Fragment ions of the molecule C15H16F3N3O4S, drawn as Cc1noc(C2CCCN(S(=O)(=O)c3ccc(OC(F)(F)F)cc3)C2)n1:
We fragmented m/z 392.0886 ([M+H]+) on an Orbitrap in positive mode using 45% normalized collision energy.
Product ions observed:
189.0267 100
224.9826 72 C7H4F3O3S+
59.0601 52
82.0647 34 C5H8N+
83.0726 33 C5H9N+
179.0311 31
68.0491 25 C4H6N+
166.0971 20 C8H12N3O+
111.0549 17 C5H7N2O+
80.0491 15 C5H6N+
151.0862 13 C8H11N2O+
83.0236 12 C3H3N2O+
81.0569 12 C5H7N+
123.0348 12
67.0539 10 C5H7+
113.0393 9
